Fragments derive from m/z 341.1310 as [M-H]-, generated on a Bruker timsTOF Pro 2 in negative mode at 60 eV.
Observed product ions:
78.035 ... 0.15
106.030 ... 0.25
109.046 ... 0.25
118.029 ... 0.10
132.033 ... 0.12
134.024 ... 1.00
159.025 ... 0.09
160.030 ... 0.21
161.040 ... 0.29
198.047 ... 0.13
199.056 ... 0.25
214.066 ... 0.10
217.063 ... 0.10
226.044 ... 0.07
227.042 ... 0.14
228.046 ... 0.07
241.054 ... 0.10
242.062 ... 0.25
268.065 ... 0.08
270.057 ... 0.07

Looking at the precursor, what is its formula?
C19H18FN2O3-
Propose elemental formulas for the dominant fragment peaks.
242.062 C14H9FNO2-; 241.054 C14H8FNO2-; 217.063 C11H9N2O3-; 118.029 C7H4NO-; 109.046 C7H6F-
From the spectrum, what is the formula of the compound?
C19H19FN2O3
Equivalents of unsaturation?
11
Resolved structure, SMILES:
COc1ccc(NC(=O)c2cc(F)ccc2C)c(C(=O)NC2CC2)c1
Name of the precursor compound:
N-cyclopropyl-2-(5-fluoro-2-methylbenzamido)-5-methoxybenzamide
